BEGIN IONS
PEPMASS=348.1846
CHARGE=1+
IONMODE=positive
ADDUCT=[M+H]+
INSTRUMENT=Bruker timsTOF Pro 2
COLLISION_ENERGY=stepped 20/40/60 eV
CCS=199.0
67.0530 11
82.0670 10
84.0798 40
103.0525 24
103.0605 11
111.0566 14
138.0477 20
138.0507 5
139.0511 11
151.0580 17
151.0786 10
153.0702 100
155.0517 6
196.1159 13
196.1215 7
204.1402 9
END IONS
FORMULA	C17H22FN5O2
NAME	N-[1-(5-fluoro-2-methoxyphenyl)ethyl]-1-(piperidin-4-yl)-1H-1,2,3-triazole-4-carboxamide
SMILES	COc1ccc(F)cc1C(C)NC(=O)c1cn(C2CCNCC2)nn1
